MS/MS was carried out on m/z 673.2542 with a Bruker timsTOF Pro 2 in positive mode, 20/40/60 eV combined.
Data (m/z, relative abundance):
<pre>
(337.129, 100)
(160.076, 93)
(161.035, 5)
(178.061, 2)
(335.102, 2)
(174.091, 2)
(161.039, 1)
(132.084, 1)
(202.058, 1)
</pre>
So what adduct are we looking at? [2M+H]+. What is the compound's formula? C18H16N4O3. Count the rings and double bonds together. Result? 13. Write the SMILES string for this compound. O=C(NC1CC(=O)N(c2ccccc2)C1)c1ccc2[nH]c(=O)[nH]c2c1.
